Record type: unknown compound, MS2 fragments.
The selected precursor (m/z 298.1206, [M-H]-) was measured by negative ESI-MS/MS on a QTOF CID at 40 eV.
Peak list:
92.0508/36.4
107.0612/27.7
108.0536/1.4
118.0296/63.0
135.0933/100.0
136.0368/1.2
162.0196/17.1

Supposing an [M-H]- ion, M works out to 298.1206 + 1.0073 = 299.1279 Da.
Within 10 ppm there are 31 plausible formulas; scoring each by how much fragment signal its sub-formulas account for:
C13H18FN3O4 -0.9 ppm, 100%
C16H17N3O3 +3.0 ppm, 100%
C10H18N7O2P +6.4 ppm, 100%
Candidate C16H17N3O3 preferred (+3.0 ppm, RDBE 10); candidates such as C13H18FN3O4 achieve the same coverage only with more heteroatom kinds.
MS2 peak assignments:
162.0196 C8H4NO3-, loss of C8H12N2
135.0933 C8H11N2-, loss of C8H5NO3
118.0296 C7H4NO-, loss of C9H12N2O2
92.0508 C6H6N-, loss of C10H10N2O3
Product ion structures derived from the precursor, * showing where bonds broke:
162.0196 *C(=O)Nc1cccc(C(=O)O)c1
135.0933 *c1cnc(C)nc1C(C)C
92.0508 *Nc1cccc(*)c1
Annotation: Cc1ncc(C(=O)Nc2cccc(C(=O)O)c2)c(C(C)C)n1, C16H17N3O3
